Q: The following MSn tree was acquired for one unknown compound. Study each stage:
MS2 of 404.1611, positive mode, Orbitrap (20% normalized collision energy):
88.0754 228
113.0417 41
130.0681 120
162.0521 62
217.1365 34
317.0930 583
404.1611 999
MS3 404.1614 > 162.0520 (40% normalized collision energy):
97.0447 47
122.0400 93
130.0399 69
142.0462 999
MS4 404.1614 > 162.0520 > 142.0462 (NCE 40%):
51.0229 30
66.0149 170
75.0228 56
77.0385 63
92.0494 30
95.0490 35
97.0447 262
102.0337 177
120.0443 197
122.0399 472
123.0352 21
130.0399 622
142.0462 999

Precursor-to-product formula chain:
C18H25F3N3O2S+ -(C11H18N2O2S)-> C7H7F3N+ -(FH)-> C7H6F2N+
adduct	[M+H]+
formula	C18H24F3N3O2S
smiles	O=C(NCC1(N2CCOCC2)CCSCC1)Nc1ccccc1C(F)(F)F
